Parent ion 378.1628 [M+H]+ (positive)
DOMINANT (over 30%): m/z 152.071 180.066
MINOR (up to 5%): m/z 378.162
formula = C19H21F2N3O3
precursor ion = C19H22F2N3O3+
fragments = 180.066 C9H10NO3+; 152.071 C8H10NO2+
groups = amide, alcohol, aniline nitrogen, benzene ring, pyridine, piperazine, aryl fluoride
smiles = CC(O)(Cn1ccccc1=O)C(=O)N1CCN(c2c(F)cccc2F)CC1
instrument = Bruker timsTOF Pro 2
collision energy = 20 eV
ccs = 176.4
